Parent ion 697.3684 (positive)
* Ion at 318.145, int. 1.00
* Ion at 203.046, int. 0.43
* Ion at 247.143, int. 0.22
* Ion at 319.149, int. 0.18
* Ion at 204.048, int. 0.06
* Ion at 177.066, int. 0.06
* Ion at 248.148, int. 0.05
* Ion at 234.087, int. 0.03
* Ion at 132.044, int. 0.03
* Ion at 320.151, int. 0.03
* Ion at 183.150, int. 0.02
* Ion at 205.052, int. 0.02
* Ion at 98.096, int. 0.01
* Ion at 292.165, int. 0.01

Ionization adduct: [2M+H]+. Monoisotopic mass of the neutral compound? 348.1798. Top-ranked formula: C17H24N4O4. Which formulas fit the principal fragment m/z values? 318.145 C16H20N3O4+, 247.143 C14H19N2O2+, 234.087 C11H12N3O3+, 203.046 C10H7N2O3+, 177.066 C9H9N2O2+. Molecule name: 1-[2-({3-[4-(hydroxymethyl)piperidine-1-carbonyl]phenyl}amino)acetyl]-3-methylurea. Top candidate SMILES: CNC(=O)NC(=O)CNc1cccc(C(=O)N2CCC(CO)CC2)c1. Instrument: Bruker timsTOF Pro 2. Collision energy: 60 eV. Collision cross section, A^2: 251.6.
